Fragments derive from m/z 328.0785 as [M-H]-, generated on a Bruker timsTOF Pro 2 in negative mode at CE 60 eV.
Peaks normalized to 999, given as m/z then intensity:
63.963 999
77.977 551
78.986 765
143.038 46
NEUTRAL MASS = 329.0852
FORMULA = C15H20ClNO3S
SMILES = CC=CCS(=O)(=O)CC(=O)NC(CC)c1ccc(Cl)cc1
